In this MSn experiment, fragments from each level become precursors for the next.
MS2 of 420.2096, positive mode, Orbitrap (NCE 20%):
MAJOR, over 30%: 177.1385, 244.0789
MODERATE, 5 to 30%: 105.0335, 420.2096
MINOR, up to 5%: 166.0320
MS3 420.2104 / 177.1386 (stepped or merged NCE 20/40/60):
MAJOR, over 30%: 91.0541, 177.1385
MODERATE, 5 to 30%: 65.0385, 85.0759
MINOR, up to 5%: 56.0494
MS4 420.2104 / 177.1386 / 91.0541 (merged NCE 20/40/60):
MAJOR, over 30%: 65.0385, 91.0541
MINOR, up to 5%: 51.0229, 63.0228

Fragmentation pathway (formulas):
C25H30N3OS+, minus C14H13NOS gives C11H17N2+, minus C4H10N2 gives C7H7+
- Ionized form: [M+H]+
- Suggest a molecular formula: C25H29N3OS
- Deduced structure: CCc1cc(CN2CCN(Cc3ccccc3)CC2)c(NC(=O)c2ccccc2)s1
